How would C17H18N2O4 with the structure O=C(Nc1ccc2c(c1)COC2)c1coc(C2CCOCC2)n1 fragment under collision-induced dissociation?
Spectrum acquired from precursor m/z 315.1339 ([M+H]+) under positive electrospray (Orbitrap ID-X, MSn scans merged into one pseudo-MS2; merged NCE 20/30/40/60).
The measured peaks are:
[43.0178,0.04], [67.0541,0.09], [68.0494,0.03], [84.0806,0.05], [94.0650,0.08], [96.0807,0.05], [106.0650,0.04], [120.0807,0.19], [122.0598,0.04], [124.0756,0.04], [134.0600,0.08], [150.0549,0.06], [152.0706,0.07], [198.0761,1.00], [315.1353,0.17]
